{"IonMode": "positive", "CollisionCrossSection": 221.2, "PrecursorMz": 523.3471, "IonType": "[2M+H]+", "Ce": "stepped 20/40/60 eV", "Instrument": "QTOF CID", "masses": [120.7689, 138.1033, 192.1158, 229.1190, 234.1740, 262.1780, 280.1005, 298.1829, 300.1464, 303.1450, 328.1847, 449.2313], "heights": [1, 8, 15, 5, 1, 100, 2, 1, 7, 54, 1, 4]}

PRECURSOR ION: C24H39N14+
FRAGMENTS: 262.1780 C12H20N7+; 229.1190 C11H13N6+
FORMULA: C12H19N7
RDBE: 7
GROUPS: secondary amine; tertiary amine; piperazine; pyrazole
SMILES: Cn1cc(Cn2cc(CN3CCNCC3)nn2)cn1
